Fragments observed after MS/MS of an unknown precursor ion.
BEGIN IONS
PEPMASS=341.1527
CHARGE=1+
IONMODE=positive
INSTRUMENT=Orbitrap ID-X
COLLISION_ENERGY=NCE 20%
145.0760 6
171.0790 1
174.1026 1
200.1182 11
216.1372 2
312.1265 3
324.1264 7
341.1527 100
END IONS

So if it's [M+H]+, the molecule itself is 341.1527 - 1.0073 = 340.1454 Da.
We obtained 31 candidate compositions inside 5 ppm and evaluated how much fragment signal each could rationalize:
C19H21ClN4 -0.1 ppm, 100%
C14H18F2N6O2 -1.5 ppm, 100%
C17H17FN6O +1.9 ppm, 100%
C15H22FN4O2P -3.0 ppm, 100%
Equal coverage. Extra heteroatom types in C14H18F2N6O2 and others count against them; C19H21ClN4 stands (-0.1 ppm, RDBE 11).
So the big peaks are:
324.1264 C19H19ClN3+, loss of ammonia (H3N)
312.1265 C18H19ClN3+, loss of CH3N
200.1182 C12H14N3+, loss of C7H8ClN
145.0760 C9H9N2+, loss of C10H13ClN2
Hit: Liproxstatin-1, C19H21ClN4, Clc1cccc(CN=C2Nc3ccccc3NC23CCNCC3)c1
